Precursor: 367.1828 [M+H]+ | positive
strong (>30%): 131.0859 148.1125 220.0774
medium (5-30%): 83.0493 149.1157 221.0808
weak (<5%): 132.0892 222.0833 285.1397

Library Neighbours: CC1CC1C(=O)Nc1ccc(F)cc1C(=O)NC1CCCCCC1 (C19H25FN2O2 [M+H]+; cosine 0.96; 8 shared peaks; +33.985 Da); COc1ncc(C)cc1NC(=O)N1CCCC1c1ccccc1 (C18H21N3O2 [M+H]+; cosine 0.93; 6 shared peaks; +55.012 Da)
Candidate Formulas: C14H22N8O4 (-2.4 ppm), C22H23FN2O2 (+3.2 ppm), C17H21F3N6 (-6.7 ppm), C12H27FN8S2 (-7.9 ppm), C15H28FN2O5P (+9.7 ppm); 60 CHNOPSFCl formulas within 10 ppm
Formula: C22H23FN2O2
Smiles: CC1CC1C(=O)Nc1ccc(F)cc1C(=O)NC1CCc2ccccc2C1
Instrument: Bruker timsTOF Pro 2
Collision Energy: 20 eV
Ccs: 191.4
